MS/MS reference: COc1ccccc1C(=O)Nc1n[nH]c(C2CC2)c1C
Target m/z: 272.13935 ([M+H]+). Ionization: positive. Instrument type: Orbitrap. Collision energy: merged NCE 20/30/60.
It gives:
> 30 %: 135.04382	272.13980
5–30 %: 79.05395	95.04889	105.04444	254.12894
≤ 5 %: 77.03834	92.02550
